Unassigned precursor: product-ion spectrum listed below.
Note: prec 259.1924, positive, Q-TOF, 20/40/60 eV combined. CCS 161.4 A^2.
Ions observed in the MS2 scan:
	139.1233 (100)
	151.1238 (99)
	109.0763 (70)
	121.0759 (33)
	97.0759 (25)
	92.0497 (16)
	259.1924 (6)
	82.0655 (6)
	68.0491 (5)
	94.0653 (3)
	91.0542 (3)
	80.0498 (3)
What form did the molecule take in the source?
[M+H]+
What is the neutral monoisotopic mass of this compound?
258.1844
The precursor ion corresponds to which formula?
C15H23N4+
For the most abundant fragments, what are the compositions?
151.1238 C9H15N2+, 139.1233 C8H15N2+, 121.0759 C7H9N2+, 109.0763 C6H9N2+, 97.0759 C5H9N2+
The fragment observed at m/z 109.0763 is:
C6H9N2+
Loss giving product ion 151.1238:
C6H8N2
Which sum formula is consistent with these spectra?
C15H22N4
Count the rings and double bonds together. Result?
7
Which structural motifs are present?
aniline nitrogen, pyridine, pyrazole
Which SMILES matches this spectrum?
CCCn1nc(C)c(CNc2ncccc2C)c1C
Annotated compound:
N-[(3,5-dimethyl-1-propyl-1H-pyrazol-4-yl)methyl]-3-methylpyridin-2-amine
